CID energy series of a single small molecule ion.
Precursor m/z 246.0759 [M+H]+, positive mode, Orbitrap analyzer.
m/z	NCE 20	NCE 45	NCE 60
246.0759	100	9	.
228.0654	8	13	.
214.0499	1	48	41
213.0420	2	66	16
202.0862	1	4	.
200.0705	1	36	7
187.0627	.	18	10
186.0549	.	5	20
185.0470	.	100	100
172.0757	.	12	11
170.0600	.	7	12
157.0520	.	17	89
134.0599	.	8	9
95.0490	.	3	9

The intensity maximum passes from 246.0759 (C13H12NO4+) at low energy to 185.0470 (C11H7NO2+) at high energy.
{"fragments": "228.0654 C13H10NO3+, 214.0499 C12H8NO3+, 213.0420 C12H7NO3+, 200.0705 C12H10NO2+, 187.0627 C11H9NO2+, 186.0549 C11H8NO2+, 185.0470 C11H7NO2+, 172.0757 C11H10NO+", "formula": "C13H11NO4", "smiles": "COc1ccccc1-n1cc(C(=O)O)ccc1=O"}
